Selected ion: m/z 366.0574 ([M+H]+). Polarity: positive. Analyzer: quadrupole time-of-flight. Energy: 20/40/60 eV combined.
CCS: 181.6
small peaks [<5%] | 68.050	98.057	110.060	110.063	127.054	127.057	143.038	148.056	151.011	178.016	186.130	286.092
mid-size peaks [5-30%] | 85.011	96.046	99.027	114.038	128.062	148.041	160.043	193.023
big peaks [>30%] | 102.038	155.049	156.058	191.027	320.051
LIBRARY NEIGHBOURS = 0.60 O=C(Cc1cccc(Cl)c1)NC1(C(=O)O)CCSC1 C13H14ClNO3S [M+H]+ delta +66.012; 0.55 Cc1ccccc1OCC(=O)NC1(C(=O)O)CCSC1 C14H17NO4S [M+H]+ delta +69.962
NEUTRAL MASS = 365.0489
FORMULA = C17H16ClNO4S
PRECURSOR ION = C17H17ClNO4S+
SMILES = O=C(COc1ccc(Cl)c2ccccc12)NC1(C(=O)O)CCSC1
